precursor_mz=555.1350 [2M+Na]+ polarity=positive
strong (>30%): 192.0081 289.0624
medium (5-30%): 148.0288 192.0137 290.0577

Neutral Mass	266.0725
Formula	C12H14N2O3S
Rdbe	7
Smiles	O=C(O)CN(C(=O)c1csc(C2CC2)n1)C1CC1
Instrument	Bruker timsTOF Pro 2
Collision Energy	40 eV
Ccs	221.2
